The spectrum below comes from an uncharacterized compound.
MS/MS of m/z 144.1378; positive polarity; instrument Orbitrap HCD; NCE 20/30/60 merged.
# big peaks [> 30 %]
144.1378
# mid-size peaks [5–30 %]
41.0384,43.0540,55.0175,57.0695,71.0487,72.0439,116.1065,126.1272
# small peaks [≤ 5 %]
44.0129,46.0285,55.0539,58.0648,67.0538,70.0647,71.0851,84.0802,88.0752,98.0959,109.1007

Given [M+H]+, one obtains M = 144.1378 - 1.0073 = 143.1305 Da.
At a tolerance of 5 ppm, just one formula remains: C8H17NO, with -3.4 ppm error and an RDBE of 1.
With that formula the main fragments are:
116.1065 C6H14NO+, loss of ethylene (C2H4)
72.0439 C3H6NO+, loss of C5H12
71.0487 C4H7O+, loss of C4H11N
57.0695 C4H9+, loss of C4H9NO; butyl cation
55.0175 C3H3O+, loss of C5H15N
43.0540 C3H7+, loss of C5H11NO
41.0384 C3H5+, loss of C5H13NO
What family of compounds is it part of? Organic acids and derivatives > Carboximidic acids and derivatives > Carboximidic acids
Identity: Valpromide, C8H17NO, structure CCCC(CCC)C(N)=O.
